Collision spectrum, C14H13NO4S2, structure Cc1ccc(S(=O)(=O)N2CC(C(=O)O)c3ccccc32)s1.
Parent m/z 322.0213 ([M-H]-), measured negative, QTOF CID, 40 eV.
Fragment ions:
[97.012, 1000]
[160.975, 194]
[278.033, 111]
[180.082, 28]
